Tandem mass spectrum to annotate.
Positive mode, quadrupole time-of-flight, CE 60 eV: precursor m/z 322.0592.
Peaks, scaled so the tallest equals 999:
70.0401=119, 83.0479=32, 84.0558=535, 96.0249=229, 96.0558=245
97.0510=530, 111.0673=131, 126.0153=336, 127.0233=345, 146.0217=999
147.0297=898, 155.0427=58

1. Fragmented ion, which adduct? [M+H]+
2. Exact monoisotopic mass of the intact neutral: 321.0507
3. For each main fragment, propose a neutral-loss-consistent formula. 146.0217 C6H3F3N+; 126.0153 C6H2F2N+; 97.0510 C3H5N4+; 96.0558 C4H6N3+; 84.0558 C3H6N3+; 70.0401 C2H4N3+
4. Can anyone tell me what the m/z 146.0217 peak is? C6H3F3N+
5. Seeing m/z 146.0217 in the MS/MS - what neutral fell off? C4H8N4O2S
6. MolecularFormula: C10H10F3N5O2S
7. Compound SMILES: Cn1cnnc1CNS(=O)(=O)c1ccc(C(F)(F)F)nc1
